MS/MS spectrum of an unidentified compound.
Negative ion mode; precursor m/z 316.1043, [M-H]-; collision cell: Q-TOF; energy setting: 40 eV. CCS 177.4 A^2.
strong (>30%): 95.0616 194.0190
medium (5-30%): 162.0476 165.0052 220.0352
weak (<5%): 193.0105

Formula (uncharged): C15H16FN5S
Inferred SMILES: Cc1cc(C)n(CCSc2nnc(-c3ccccc3F)[nH]2)n1
